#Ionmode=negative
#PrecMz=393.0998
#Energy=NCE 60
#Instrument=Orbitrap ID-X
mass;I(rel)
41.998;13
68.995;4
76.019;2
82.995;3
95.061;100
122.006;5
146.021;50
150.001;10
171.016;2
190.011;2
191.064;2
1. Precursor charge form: [M-H]-
2. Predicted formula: C18H17F3N4OS
3. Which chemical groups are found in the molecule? amide; pyridine; thiophene; pyrazole; trifluoromethyl
4. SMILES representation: Cc1cc(C)n(C(CNC(=O)c2ccc(C(F)(F)F)nc2)c2ccsc2)n1
